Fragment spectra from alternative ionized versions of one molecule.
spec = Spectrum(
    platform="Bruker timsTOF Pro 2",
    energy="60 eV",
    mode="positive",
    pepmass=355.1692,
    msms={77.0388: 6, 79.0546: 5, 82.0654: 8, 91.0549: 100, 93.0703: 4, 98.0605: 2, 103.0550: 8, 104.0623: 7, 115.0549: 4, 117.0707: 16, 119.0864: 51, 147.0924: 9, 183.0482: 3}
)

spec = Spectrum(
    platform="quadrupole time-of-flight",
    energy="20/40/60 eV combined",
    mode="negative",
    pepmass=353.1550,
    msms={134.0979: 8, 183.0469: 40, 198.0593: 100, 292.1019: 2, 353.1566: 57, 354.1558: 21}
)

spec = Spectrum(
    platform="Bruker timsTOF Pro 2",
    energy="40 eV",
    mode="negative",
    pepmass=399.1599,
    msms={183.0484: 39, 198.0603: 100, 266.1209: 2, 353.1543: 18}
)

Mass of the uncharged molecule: 354.1619 from 355.1692 as [M+H]+; 354.1623 from 353.1550 as [M-H]-; 354.1617 from 399.1599 as [M+HCOO]-.
1. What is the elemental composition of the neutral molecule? C17H26N2O4S
2. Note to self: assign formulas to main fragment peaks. from the [M+H]+ precursor, 119.0864 C9H11+; 117.0707 C9H9+; 103.0550 C8H7+; 91.0549 C7H7+; 82.0654 C5H8N+
3. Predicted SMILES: CC(C)c1ccc(S(=O)(=O)N2CCC(C(=O)NCCO)CC2)cc1
